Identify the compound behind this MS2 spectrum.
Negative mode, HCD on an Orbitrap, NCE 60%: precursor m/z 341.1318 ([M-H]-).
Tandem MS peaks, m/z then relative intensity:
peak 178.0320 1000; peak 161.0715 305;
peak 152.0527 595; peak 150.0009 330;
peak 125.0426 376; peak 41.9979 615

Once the [M-H]- adduct is accounted for, M = 341.1318 + 1.0073 = 342.1391 Da.
Filtering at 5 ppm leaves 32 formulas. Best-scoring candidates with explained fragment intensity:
C14H23ClN6S -0.8 ppm, 81%
C12H19FN8OS +1.2 ppm, 100%
C11H18N8O5 -2.7 ppm, 78%
C19H22N2O2S -3.3 ppm, 100%
Candidate C19H22N2O2S preferred (-3.3 ppm, RDBE 10); candidates such as C12H19FN8OS achieve the same coverage only with more heteroatom kinds.
Here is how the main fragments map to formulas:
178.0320 C9H8NOS-, loss of C10H13NO
152.0527 C8H10NS-, loss of C11H11NO2
150.0009 C7H4NOS-, loss of C12H17NO
41.9979 CNO-, loss of C18H21NOS; cyanate
Fragmentation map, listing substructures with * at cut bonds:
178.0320 *c1sc2c(c1C(N)=O)CCCC2
152.0527 *Nc1sc2c(c1*)CCCC2
Conclusion: 2-[(2-phenylbutanoyl)amino]-4,5,6,7-tetrahydro-1-benzothiophene-3-carboxamide, C19H22N2O2S, CCC(C(=O)Nc1sc2c(c1C(N)=O)CCCC2)c1ccccc1.
